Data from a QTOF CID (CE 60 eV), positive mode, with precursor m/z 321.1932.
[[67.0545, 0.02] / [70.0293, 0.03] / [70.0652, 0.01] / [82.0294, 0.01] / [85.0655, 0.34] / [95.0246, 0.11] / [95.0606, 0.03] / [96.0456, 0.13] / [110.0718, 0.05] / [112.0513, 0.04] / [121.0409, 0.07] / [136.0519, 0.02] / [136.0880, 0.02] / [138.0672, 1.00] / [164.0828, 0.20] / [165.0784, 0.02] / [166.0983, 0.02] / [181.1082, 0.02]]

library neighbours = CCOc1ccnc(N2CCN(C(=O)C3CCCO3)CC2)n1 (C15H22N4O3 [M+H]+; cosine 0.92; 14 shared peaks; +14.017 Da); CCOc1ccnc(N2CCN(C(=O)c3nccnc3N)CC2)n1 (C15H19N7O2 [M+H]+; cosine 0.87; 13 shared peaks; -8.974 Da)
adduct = [M+H]+
formula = C16H24N4O3
smiles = CCOc1ccnc(N2CCN(C(=O)C3CCCCO3)CC2)n1
